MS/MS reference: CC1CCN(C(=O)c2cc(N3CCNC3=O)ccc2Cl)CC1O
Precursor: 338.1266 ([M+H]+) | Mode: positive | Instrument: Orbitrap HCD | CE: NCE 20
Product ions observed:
HIGH (above 30% of base peak): m/z 223.0267 [C10H8ClN2O2+]
MID (5-30%): m/z 98.0963 [C6H12N+]; 320.1158 [C16H19ClN3O2+]; 338.1260 [C16H21ClN3O3+]
LOW (below 5%): m/z 252.0533 [C11H11ClN3O2+]
